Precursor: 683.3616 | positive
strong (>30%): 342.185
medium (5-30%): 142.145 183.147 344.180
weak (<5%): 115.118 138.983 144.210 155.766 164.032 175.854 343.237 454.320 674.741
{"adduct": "[2M+H]+", "neutral_mass": "341.1773", "formula": "C16H27N3O3S", "groups": "tertiary amine; sulfonamide; benzene ring; piperazine", "smiles": "C(COc1ccc(S(=O)(=O)N(C)C)cc1)N1CCN(C)CC1C", "instrument": "Bruker timsTOF Pro 2", "collision_energy": "60 eV", "ccs": "249.9"}
